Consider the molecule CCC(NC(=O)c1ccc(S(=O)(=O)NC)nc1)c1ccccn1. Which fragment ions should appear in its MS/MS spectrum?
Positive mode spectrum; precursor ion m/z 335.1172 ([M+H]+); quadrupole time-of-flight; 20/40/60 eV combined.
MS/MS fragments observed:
120.0812 100 C8H10N+
335.1173 40 C15H19N4O3S+
92.0496 27 C6H6N+
135.0557 8 C7H7N2O+
78.0339 7 C5H4N+
80.0495 4 C5H6N+
118.0653 3 C8H8N+
216.0439 3 C7H10N3O3S+
Ion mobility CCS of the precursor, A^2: 184.8
